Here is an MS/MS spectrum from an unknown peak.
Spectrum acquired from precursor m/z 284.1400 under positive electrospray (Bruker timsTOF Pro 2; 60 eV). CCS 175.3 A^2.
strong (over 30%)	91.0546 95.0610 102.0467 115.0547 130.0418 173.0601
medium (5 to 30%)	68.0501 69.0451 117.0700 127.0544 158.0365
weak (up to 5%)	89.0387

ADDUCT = [M+H]+
FORMULA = C16H17N3O2
SMILES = c1[nH]ncc1CCNC(=O)c1coc2ccc(CC)cc12
